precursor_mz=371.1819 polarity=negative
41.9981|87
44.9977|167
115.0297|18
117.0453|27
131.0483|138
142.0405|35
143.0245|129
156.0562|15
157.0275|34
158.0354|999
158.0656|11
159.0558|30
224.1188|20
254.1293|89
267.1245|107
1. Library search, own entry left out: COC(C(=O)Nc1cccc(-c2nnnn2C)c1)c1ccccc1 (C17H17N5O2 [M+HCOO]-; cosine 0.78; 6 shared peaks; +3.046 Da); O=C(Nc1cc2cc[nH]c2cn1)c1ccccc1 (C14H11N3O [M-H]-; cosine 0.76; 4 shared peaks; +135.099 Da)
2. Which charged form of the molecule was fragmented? [M+HCOO]-
3. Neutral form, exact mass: 326.1855
4. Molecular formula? C17H22N6O
5. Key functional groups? urea; benzene ring; pyrrolidine
6. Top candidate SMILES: CCn1nnnc1-c1cccc(NC(=O)N2CCC(C3CC3)C2)c1
7. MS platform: Orbitrap ID-X
8. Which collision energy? NCE 60
